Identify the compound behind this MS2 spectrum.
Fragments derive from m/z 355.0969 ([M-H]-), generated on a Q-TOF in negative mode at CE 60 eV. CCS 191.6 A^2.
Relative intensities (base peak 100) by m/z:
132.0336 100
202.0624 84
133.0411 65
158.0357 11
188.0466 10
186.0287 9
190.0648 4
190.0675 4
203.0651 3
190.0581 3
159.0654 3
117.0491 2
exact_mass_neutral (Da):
356.1040
Formula, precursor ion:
C18H16ClN4O2-
Determine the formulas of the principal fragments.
133.0411 C7H5N2O-
Formula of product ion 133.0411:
C7H5N2O-
Seeing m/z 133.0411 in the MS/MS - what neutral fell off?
C11H11ClN2O
Best-fit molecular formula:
C18H17ClN4O2
Equivalents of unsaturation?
12
Functional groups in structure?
amide; secondary amine; benzene ring; piperazine; imidazole; aryl chloride
Enter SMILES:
O=C(c1ccc2[nH]c(=O)[nH]c2c1)N1CCNC(c2ccccc2Cl)C1
